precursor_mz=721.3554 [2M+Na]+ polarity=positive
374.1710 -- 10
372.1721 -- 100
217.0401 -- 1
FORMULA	C18H27N3O2S
SMILES	C1CC1C(NC(=O)N1CCC(C2CCCO2)CC1)c1ncc(C)s1
INSTRUMENT	Bruker timsTOF Pro 2
COLLISION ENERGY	40 eV
CCS	278.8
